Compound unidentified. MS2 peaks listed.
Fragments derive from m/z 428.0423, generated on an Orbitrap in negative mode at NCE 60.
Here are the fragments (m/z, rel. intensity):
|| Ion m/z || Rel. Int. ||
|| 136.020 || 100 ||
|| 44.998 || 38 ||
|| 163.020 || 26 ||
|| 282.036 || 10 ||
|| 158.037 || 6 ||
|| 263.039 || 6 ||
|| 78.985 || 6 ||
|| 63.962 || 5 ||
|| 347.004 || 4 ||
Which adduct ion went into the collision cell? [M+HCOO]-. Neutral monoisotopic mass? 383.0439. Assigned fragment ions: 282.036 C16H6F2NO2-, 163.020 C9H4FO2-, 136.020 C7H3FNO-, 78.985 CH3O2S-, 63.962 O2S-. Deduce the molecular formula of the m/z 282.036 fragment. C16H6F2NO2-. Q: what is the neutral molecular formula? C17H12F3NO4S. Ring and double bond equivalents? 11. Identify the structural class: Organic oxygen compounds > Organooxygen compounds > Ethers. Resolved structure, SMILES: N#Cc1cc(F)cc(Oc2ccc(S(C)(=O)=O)c3c2CC(F)(F)C3O)c1.
